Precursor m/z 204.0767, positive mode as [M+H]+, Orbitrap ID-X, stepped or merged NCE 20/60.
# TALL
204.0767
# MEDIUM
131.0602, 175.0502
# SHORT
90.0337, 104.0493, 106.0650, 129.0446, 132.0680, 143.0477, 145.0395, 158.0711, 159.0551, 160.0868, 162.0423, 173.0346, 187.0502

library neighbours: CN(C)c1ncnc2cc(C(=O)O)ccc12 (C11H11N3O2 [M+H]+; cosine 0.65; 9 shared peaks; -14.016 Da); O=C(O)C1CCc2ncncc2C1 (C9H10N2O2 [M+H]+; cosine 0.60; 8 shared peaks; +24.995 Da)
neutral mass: 203.0695
formula: C10H9N3O2
neutral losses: CH2O2 (formic acid (or H2O + CO)) to 158.0711
rdbe: 8
smiles: CNc1ncnc2cc(C(=O)O)ccc12
name: 4-(methylamino)quinazoline-7-carboxylic acid
